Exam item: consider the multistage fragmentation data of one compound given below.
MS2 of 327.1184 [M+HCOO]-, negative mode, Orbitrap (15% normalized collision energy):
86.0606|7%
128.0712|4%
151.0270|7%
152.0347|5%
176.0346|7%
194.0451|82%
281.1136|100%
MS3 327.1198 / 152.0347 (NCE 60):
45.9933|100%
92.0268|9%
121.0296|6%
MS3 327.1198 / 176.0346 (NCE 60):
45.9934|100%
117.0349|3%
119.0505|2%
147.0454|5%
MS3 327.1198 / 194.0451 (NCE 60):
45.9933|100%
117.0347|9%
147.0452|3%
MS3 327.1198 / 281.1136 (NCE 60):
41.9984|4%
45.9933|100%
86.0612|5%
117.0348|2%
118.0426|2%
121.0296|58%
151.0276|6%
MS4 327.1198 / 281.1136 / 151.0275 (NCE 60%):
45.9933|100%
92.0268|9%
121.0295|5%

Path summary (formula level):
C14H19N2O7-, minus C7H13NO4 gives C7H6NO3-
C14H19N2O7-, minus C5H13NO4 gives C9H6NO3-
C14H19N2O7-, minus C5H11NO3 gives C9H8NO4-
C14H19N2O7-, minus CH2O2 gives C13H17N2O5-, minus C6H12NO2 gives C7H5NO3-
Q: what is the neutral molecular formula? C13H18N2O5. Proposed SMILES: C(C)(C)C(=O)NC(CO)C(O)c1ccc([N+](=O)[O-])cc1. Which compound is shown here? Corynecin III.
